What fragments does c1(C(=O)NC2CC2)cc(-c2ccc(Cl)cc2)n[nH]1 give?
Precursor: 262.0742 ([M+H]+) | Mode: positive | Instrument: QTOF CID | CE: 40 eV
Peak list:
               m/z  RelativeIntensity         Annotation
--------------------------------------------------------
          111.0006                  5            C6H4Cl+
          112.0084                  4            C6H5Cl+
          114.0472                  3
          123.0002                  5
          149.0159                 16
          150.0114                100
          177.0222                 13          C9H6ClN2+
          205.0171                 89        C10H6ClN2O+
